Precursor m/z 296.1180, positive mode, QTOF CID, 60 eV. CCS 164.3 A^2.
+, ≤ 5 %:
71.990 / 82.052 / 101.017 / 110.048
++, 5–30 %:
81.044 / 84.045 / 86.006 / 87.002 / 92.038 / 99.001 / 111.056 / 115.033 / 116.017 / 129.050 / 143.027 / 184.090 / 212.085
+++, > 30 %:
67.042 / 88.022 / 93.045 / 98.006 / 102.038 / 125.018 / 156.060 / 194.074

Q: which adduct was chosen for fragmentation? [M+H]+
Suggest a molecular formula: C12H17N5O2S
Compound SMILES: Cc1noc(C2CC(O)CN2c2nc(C(C)C)ns2)n1
